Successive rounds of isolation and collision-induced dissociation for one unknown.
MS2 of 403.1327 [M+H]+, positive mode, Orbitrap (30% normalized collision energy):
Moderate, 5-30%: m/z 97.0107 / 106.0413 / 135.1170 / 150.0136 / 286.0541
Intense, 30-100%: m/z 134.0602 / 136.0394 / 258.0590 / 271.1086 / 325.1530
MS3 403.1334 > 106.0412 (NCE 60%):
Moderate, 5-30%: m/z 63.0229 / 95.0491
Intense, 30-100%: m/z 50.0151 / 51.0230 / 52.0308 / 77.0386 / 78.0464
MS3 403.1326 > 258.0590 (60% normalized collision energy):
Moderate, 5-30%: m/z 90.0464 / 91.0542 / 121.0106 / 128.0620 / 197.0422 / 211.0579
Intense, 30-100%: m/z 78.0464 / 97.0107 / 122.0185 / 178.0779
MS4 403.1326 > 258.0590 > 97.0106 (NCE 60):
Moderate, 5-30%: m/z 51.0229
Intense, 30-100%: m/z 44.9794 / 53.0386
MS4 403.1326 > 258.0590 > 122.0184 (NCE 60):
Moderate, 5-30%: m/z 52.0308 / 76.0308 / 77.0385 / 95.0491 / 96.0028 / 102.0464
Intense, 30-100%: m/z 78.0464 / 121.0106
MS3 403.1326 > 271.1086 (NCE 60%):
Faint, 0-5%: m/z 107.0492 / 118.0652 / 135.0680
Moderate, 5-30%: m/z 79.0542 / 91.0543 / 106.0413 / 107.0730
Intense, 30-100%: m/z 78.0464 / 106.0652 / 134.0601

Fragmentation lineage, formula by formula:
C20H23N2O5S+ -(C13H17N2O4S)-> C7H6O+
C20H23N2O5S+ -(C6H11NO3)-> C14H12NO2S+ -(C9H7NO2)-> C5H5S+
C20H23N2O5S+ -(C6H11NO3)-> C14H12NO2S+ -(C7H6NO2)-> C7H6S+
C20H23N2O5S+ -(C5H8O2S)-> C15H15N2O3+
Formula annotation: C20H22N2O5S
What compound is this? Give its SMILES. CCOC(=O)C1CSC(Cc2ccc(OCc3ccc([N+](=O)[O-])cc3)cc2)N1
